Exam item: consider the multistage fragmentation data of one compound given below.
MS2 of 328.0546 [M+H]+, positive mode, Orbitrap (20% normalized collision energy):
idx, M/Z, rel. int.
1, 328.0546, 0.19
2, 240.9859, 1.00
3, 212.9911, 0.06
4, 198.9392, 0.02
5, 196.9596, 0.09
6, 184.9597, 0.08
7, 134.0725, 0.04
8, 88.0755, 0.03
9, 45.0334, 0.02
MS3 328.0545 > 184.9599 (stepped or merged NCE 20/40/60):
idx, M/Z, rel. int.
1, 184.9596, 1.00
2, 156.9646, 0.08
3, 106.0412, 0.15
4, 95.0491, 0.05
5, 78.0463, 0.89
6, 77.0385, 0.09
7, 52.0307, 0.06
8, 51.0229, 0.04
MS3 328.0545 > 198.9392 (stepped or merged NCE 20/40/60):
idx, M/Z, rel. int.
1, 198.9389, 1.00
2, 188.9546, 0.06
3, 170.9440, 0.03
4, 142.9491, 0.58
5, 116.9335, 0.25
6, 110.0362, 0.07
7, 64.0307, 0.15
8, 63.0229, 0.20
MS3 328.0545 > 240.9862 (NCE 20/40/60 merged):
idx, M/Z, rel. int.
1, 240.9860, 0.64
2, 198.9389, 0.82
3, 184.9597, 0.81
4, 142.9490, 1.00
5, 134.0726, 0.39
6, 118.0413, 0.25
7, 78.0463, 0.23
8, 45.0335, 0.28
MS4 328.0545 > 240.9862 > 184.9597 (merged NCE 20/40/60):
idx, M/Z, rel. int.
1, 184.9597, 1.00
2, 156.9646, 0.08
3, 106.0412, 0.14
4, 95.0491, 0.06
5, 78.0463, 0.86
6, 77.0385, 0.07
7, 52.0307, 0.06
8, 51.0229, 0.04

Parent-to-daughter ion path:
C14H19BrNO3+ -(C7H13NO2)-> C7H6BrO+
C14H19BrNO3+ -(C7H15NO)-> C7H4BrO2+
C14H19BrNO3+ -(C4H9NO)-> C10H10BrO2+ -(C3H4O)-> C7H6BrO+
FORMULA	C14H18BrNO3
SMILES	CCCOc1ccc(Br)cc1C(=O)N1CCOCC1
